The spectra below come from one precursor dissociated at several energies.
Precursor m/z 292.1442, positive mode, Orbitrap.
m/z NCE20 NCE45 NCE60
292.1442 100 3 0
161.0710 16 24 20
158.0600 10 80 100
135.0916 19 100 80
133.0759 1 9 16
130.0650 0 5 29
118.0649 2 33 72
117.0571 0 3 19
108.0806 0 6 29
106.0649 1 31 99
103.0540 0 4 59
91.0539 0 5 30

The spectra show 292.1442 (C18H18N3O+) as the strongest signal at low energy, with 158.0600 (C10H8NO+) taking its place at high energy.
Q: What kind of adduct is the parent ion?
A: [M+H]+
Q: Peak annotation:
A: 161.0710 C9H9N2O+; 158.0600 C10H8NO+; 135.0916 C8H11N2+; 133.0759 C8H9N2+; 130.0650 C9H8N+; 118.0649 C8H8N+; 117.0571 C8H7N+; 108.0806 C7H10N+
Q: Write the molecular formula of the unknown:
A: C18H17N3O
Q: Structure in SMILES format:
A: c1ccc(C)c2[nH]c(C(=O)N3CCc4ncccc4C3)cc12
